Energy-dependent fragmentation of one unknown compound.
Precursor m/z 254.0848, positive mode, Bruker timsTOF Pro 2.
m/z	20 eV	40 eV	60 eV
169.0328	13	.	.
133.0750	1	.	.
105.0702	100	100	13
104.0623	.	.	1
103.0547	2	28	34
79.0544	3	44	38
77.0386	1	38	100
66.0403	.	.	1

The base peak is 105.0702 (C8H9+) when the collision energy is low and 77.0386 (C6H5+) when it is high.
1. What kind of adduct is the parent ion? [M+H-H2O]+
2. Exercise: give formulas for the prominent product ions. 169.0328 C8H9O2S+; 105.0702 C8H9+; 103.0547 C8H7+; 77.0386 C6H5+
3. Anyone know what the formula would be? C12H17NO4S
4. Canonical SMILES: Cc1ccc(C)c(S(=O)(=O)NCCCC(=O)O)c1
